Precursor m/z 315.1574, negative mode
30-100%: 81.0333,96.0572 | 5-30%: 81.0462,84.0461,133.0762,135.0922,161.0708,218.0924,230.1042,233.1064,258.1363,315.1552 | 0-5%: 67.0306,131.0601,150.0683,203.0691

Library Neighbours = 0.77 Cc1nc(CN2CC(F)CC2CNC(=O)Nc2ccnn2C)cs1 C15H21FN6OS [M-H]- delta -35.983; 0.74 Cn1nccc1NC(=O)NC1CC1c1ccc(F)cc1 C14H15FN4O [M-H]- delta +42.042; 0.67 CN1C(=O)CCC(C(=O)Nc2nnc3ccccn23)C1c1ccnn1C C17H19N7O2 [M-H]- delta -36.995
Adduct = [M-H]-
Neutral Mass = 316.1648
Candidate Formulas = C15H20N6O2 (-0.3 ppm), C10H20F4N6O (+3.8 ppm), C17H29ClOS (+6.0 ppm), C13H19F3N6 (+7.4 ppm); 31 CHNOPSFCl formulas within 10 ppm
Formula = C15H20N6O2
Precursor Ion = C15H19N6O2-
Smiles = CN1C(=O)CCC(C(=O)Nc2nccn2C)C1c1nccn1C
Instrument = Bruker timsTOF Pro 2
Collision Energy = 40 eV
Ccs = 175.1
